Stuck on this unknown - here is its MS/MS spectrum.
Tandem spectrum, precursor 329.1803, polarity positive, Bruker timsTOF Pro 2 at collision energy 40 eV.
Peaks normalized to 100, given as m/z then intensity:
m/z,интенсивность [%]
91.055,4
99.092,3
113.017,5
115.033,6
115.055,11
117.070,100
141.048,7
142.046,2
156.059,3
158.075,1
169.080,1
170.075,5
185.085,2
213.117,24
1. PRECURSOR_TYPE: [M+H]+
2. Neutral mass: 328.1722
3. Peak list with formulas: 213.117 C9H17N4S+, 141.048 C6H9N2S+, 117.070 C9H9+, 115.055 C9H7+, 115.033 C4H7N2S+
4. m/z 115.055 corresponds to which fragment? C9H7+
5. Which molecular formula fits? C18H24N4S
6. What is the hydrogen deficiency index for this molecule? 9
7. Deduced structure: CCc1nsc(N2CCCN(C3CCc4ccccc43)CC2)n1
